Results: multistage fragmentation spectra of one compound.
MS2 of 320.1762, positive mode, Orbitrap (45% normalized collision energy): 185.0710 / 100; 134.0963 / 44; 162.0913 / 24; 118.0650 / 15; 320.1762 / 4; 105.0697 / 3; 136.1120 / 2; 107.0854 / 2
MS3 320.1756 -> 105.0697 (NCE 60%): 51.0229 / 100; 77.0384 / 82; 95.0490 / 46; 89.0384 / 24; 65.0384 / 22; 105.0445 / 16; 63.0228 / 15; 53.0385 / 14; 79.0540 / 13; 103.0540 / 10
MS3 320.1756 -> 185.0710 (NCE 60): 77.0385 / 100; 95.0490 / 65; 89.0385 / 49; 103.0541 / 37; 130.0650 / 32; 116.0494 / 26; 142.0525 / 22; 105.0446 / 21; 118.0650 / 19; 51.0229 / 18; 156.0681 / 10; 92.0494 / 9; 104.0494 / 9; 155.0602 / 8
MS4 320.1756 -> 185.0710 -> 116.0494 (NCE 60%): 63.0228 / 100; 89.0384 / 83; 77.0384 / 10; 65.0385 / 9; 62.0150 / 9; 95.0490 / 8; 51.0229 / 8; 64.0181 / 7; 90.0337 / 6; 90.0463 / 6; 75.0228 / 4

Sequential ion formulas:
C20H22N3O+ -(C12H13N3O)-> C8H9+
C20H22N3O+ -(C9H13N)-> C11H9N2O+ -(C3H3NO)-> C8H6N+
Which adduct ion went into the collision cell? [M+H]+
Give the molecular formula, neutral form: C20H21N3O
Elucidated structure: Cc1ccc(N(C)C(=O)c2cnn(-c3ccccc3)c2C)c(C)c1
Name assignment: N-(2,4-dimethylphenyl)-N,5-dimethyl-1-phenyl-1H-pyrazole-4-carboxamide
